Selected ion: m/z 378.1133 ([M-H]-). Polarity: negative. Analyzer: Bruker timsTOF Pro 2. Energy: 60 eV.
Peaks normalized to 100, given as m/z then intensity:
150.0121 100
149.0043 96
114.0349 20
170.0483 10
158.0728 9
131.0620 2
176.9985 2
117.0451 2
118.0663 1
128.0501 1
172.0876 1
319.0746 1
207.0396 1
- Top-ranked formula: C20H18ClN5O
- Structure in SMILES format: c1(C(C)N(C)C(=O)c2cc3cc(Cl)ccc3[nH]2)ccc(-n2cncn2)cc1
- Name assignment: 5-chloro-N-methyl-N-{1-[4-(1H-1,2,4-triazol-1-yl)phenyl]ethyl}-1H-indole-2-carboxamide
